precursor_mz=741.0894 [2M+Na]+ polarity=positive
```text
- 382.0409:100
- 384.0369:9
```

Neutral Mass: 359.0511
Formula: C15H13N5O2S2
Instrument: Bruker timsTOF Pro 2
Collision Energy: 40 eV
Ccs: 259.0
